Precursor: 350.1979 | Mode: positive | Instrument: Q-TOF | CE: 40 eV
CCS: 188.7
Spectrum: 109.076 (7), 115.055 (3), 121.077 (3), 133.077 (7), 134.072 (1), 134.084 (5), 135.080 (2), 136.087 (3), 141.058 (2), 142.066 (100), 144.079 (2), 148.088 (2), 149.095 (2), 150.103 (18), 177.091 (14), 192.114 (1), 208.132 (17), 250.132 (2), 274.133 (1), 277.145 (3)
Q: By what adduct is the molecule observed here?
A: [M+H]+
Q: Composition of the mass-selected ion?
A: C20H24N5O+
Q: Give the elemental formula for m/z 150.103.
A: C8H12N3+
Q: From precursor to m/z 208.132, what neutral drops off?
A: C10H8N
Q: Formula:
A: C20H23N5O
Q: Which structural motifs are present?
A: lactam, secondary amine, benzene ring, pyridine, pyrazole
Q: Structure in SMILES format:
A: C1(c2cnn(C)c2C)C(NCc2ccc3ncccc3c2)CC(=O)N1C
